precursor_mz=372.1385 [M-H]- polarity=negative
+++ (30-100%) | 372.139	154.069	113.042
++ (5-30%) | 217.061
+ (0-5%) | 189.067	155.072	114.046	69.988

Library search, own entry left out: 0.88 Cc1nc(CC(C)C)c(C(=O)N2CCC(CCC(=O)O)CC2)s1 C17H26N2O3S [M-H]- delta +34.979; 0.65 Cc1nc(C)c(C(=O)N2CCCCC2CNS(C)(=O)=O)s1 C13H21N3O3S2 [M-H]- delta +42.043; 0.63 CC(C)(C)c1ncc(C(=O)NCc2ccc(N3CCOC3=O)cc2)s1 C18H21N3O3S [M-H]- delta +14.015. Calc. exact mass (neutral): 373.1460. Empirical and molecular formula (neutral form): C19H23N3O3S. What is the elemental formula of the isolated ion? C19H22N3O3S-. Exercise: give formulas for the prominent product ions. 217.061 C11H9N2O3-, 154.069 C8H12NS-. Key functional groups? amide; carbamate; benzene ring; thiazole. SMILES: Cc1nc(CC(C)C)c(C(=O)NCc2ccc(N3CCOC3=O)cc2)s1. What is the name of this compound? 2-methyl-4-(2-methylpropyl)-N-{[4-(2-oxo-1,3-oxazolidin-3-yl)phenyl]methyl}-1,3-thiazole-5-carboxamide. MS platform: Bruker timsTOF Pro 2. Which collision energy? 20/40/60 eV combined. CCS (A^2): 201.7.
